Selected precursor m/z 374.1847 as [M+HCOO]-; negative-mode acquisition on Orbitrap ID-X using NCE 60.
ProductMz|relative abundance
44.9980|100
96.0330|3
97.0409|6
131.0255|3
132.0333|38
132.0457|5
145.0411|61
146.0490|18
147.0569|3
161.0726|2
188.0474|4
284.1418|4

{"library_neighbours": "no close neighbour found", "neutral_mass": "329.1852", "formula": "C17H23N5O2", "fragments": "188.0474 C9H6N3O2-", "smiles": "COc1ccc(-c2cn(CC(=O)NC3CCCCCC3)nn2)cn1"}
